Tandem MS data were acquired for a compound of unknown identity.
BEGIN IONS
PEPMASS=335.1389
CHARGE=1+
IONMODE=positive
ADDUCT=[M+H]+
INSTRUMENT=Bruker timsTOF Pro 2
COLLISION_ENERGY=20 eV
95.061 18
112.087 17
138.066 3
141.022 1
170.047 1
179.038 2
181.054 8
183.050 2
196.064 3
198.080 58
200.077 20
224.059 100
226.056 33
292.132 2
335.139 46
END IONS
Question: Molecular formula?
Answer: C15H19ClN6O
Question: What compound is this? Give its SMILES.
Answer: Cn1nccc1CNC(=O)NC1CCN(c2ncccc2Cl)C1
